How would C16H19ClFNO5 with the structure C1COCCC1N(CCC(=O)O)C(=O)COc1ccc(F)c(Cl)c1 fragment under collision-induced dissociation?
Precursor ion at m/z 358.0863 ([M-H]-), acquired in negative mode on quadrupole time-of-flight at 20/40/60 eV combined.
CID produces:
109.0087:5 144.9864:100[C6H3ClFO-] 170.0177:3[C8H6ClFN-] 172.0978:6[C8H14NO3-] 228.0596:7[C11H12ClFNO-] 286.0654:18[C13H14ClFNO3-] 358.0856:7[C16H18ClFNO5-]
Ion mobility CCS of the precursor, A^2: 193.2
